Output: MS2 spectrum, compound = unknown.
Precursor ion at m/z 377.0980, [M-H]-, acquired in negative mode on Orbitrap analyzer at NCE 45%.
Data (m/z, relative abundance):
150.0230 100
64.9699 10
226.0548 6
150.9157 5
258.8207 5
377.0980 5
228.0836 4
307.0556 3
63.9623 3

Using [M-H]-, the arithmetic 377.0980 + 1.0073 gives 378.1053 Da for M.
Of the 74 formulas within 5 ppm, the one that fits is C18H19FN2O4S (+0.8 ppm, RDBE 10).
Explaining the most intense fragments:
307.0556 C14H12FN2O3S-, loss of C4H6O
228.0836 C14H11FNO-, loss of C4H7NO3S
226.0548 C10H12NO3S-, loss of C8H6FNO
150.0230 C4H8NO3S-, loss of C14H10FNO
64.9699 HO2S-, loss of C18H17FN2O2
Annotated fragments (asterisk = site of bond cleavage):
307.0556 *NS(=O)(=O)c1cccc(C(=O)Nc2ccc(F)c(C)c2)c1
228.0836 *c1cccc(C(=O)Nc2ccc(F)c(C)c2)c1
226.0548 *c1cccc(S(=O)(=O)NC2CCOC2)c1
150.0230 *S(=O)(=O)NC1CCOC1
This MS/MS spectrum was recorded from N(C(=O)c1cccc(S(=O)(=O)NC2CCOC2)c1)c1ccc(F)c(C)c1, which has the formula C18H19FN2O4S.
